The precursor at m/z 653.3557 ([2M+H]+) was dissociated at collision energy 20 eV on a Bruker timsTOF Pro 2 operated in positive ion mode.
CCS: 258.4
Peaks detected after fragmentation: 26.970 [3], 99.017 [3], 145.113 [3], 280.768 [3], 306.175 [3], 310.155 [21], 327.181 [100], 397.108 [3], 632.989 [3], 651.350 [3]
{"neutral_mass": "326.1743", "formula": "C18H22N4O2", "rdbe": "10", "smiles": "CC1CC(N)CCN1C(=O)c1cccc(-c2noc(C3CC3)n2)c1"}
